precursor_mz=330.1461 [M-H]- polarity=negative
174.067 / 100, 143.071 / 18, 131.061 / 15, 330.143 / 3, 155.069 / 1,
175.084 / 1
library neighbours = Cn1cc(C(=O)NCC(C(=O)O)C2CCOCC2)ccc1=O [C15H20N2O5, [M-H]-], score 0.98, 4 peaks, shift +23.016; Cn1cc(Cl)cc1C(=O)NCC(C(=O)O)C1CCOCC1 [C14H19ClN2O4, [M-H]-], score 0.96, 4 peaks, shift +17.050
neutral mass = 331.1532
candidate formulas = C17H21N3O4 (+0.5 ppm), C17H27ClFNS (-0.9 ppm), C13H25F3NO3P (+2.9 ppm), C12H27F2N3OS2 (-9.0 ppm); 44 CHNOPSFCl formulas within 10 ppm
formula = C17H21N3O4
fragments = 174.067 C9H8N3O-; 143.071 C7H11O3-; 131.061 C8H7N2-
smiles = Cc1ccn2cc(C(=O)NCC(C(=O)O)C3CCOCC3)nc2c1
instrument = Bruker timsTOF Pro 2
collision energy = 40 eV
ccs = 189.3
